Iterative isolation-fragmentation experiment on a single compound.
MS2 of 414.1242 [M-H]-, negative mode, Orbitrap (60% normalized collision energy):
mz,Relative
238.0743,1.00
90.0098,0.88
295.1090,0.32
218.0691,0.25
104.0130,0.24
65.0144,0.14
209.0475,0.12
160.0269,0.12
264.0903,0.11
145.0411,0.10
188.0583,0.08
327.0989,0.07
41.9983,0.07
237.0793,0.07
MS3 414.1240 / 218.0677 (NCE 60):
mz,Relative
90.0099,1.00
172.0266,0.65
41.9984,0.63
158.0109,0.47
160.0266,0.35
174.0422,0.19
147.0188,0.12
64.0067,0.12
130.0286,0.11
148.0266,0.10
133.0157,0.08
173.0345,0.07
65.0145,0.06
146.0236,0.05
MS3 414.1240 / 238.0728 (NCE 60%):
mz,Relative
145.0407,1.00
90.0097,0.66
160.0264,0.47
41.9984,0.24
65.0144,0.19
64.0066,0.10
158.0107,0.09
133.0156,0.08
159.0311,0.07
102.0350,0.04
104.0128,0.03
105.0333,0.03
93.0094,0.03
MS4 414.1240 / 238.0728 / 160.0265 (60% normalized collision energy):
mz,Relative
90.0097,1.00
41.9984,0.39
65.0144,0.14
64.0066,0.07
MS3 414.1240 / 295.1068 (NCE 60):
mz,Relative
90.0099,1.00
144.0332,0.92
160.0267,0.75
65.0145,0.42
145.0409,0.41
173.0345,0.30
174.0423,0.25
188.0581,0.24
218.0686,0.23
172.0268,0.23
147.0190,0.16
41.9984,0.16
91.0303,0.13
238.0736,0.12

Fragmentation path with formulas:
C19H20N5O4S-, minus C10H12O2S gives C9H8N5O2-
C19H20N5O4S-, minus C7H12O3S gives C12H8N5O-, minus C6H6 gives C6H2N5O-
Which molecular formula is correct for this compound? C19H21N5O4S. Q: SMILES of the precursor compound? N#Cc1c(N2CCOCC2)n[nH]c1NC(=O)c1ccc(S(=O)(=O)CC2CC2)cc1.
